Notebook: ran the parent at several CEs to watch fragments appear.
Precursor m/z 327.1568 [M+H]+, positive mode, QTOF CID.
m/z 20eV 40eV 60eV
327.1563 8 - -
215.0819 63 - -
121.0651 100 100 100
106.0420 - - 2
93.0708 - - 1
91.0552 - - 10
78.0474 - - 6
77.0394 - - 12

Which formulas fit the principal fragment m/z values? 215.0819 C12H11N2O2+; 121.0651 C8H9O+; 91.0552 C7H7+; 77.0394 C6H5+. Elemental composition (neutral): C16H18N6O2. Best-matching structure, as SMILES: COc1ccc(Cn2cc(C(=O)N(C)Cc3nnc[nH]3)cn2)cc1. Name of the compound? 1-[(4-methoxyphenyl)methyl]-N-methyl-N-[(4H-1,2,4-triazol-3-yl)methyl]-1H-pyrazole-4-carboxamide.
